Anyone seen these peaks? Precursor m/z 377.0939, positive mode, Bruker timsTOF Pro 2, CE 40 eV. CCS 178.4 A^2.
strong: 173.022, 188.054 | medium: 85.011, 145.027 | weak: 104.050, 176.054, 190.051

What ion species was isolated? [M+H]+. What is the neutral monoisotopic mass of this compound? 376.0857. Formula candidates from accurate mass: C19H15F3N2OS (+2.4 ppm), C15H22FN2O2PS2 (+5.8 ppm), C11H17N6O7P (-8.0 ppm), C17H15F2N4O2P (-9.2 ppm); 162 CHNOPSFCl formulas within 10 ppm. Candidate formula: C19H15F3N2OS. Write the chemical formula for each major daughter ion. 173.022 C8H4F3O+, 145.027 C7H4F3+. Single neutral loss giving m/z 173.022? C11H12N2S. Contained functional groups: amide; benzene ring; thiazole; trifluoromethyl. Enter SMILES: C(=O)(NCCc1csc(-c2ccccc2)n1)c1ccccc1C(F)(F)F. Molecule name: N-[2-(2-phenyl-1,3-thiazol-4-yl)ethyl]-2-(trifluoromethyl)benzamide.
